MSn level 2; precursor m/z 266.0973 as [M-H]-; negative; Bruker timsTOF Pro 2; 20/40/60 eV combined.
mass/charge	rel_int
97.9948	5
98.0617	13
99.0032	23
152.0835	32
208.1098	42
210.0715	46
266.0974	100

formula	C12H17N3O2S
precursor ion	C12H16N3O2S-
smiles	CCC(=O)N1CCCC(C(=O)Nc2nccs2)C1
name	1-propanoyl-N-(1,3-thiazol-2-yl)piperidine-3-carboxamide
